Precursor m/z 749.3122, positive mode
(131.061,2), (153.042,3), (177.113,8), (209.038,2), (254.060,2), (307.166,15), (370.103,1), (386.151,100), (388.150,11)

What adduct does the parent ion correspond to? [2M+Na]+. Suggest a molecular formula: C18H25N3O3S. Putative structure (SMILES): CS(=O)(=O)N(CC(=O)NC1CCCCCCC1)c1cccc(C#N)c1. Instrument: Bruker timsTOF Pro 2. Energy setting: 60 eV. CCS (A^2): 260.8.
